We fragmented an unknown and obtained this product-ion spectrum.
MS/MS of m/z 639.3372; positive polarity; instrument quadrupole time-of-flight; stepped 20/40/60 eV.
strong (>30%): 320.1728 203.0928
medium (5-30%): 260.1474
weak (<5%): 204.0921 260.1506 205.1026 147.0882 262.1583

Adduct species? [2M+H]+. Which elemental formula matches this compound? C15H21N5O3. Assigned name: methyl 2-methyl-2-({1',3',5'-trimethyl-1H,1'H-[3,4'-bipyrazol]-5-yl}formamido)propanoate. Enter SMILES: COC(=O)C(C)(C)NC(=O)c1cc(-c2c(C)nn(C)c2C)n[nH]1.
